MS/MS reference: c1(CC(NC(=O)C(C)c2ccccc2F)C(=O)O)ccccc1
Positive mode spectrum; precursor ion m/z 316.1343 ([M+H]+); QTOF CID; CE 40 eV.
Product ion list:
77.039 62
103.055 431 C8H7+
120.082 853
123.061 999 C8H8F+
166.087 27 C9H12NO2+
Ion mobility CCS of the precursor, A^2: 167.5
